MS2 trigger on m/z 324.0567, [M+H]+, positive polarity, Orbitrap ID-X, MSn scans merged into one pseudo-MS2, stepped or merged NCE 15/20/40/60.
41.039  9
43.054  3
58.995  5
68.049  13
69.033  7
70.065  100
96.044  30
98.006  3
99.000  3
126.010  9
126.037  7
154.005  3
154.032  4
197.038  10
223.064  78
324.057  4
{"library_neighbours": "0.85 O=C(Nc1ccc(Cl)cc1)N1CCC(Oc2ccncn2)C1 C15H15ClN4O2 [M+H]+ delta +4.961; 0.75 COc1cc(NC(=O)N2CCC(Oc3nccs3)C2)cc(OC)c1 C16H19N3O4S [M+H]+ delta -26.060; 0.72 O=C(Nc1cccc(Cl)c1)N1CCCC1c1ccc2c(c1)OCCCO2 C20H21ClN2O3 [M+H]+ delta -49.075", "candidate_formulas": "C12H7F6N3O (+0.3 ppm), C14H14ClN3O2S (-0.3 ppm), C12H8ClF2N7 (-1.1 ppm); 41 CHNOPSFCl formulas within 5 ppm", "formula": "C14H14ClN3O2S", "precursor_ion": "C14H15ClN3O2S+", "groups": "urea, benzene ring, pyrrolidine, thiazole, aryl chloride", "smiles": "O=C(Nc1ccccc1Cl)N1CCC(Oc2nccs2)C1"}
